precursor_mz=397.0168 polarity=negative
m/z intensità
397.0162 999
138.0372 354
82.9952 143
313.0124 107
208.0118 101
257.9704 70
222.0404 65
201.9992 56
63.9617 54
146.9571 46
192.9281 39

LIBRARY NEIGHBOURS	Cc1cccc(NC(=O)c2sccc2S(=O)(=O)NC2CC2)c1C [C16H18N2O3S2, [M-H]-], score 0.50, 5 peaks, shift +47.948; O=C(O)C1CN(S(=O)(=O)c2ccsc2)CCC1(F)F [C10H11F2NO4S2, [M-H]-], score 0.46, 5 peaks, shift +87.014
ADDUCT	[M-H]-
FORMULA	C16H18N2O2S4
SMILES	C(C)C(NS(=O)(=O)c1ccc(-c2nc(CC)cs2)s1)c1cccs1
NAME	5-(4-ETHYL-1,3-THIAZOL-2-YL)-N-[1-(THIOPHEN-2-YL)PROPYL]THIOPHENE-2-SULFONAMIDE
INSTRUMENT	Orbitrap ID-X
COLLISION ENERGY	20% (normalized)
